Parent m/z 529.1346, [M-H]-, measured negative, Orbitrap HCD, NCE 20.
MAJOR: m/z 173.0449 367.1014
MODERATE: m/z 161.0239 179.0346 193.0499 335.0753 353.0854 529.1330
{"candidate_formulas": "C26H26O12 (-1.0 ppm), C20H32Cl2N2O10 (-2.9 ppm), C23H32ClF4O3PS (-3.0 ppm), C25H25Cl2FN6O2 (+3.5 ppm), C24H19FN10O2S (+4.1 ppm); 294 CHNOPSFCl formulas within 5 ppm", "formula": "C26H26O12", "fragments": "367.1014 C17H19O9-, 335.0753 C16H15O8-, 193.0499 C10H9O4-, 179.0346 C9H7O4-, 173.0449 C7H9O5-", "class": "Organic oxygen compounds > Organooxygen compounds > Alcohols and polyols", "groups": "carboxylic acid, ester, phenol, alcohol, methoxy, benzene ring", "smiles": "c1c(C=CC(=O)OC2C(O)CC(O)(C(=O)O)CC2OC(=O)C=Cc2ccc(O)c(O)c2)ccc(OC)c1O"}
